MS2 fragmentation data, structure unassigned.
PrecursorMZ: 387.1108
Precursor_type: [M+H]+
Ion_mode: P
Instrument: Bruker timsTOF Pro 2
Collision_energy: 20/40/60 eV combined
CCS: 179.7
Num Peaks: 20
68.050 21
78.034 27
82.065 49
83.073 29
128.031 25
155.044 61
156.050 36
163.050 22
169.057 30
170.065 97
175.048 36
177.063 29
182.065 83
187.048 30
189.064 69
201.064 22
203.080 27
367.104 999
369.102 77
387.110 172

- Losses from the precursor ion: H2O (water) to 369.102, FH (hydrogen fluoride) to 367.104
- what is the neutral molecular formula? C16H17F3N4O2S
- Putative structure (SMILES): O=S(=O)(c1cccnc1)N1CCCN(c2ccc(C(F)(F)F)cn2)CC1
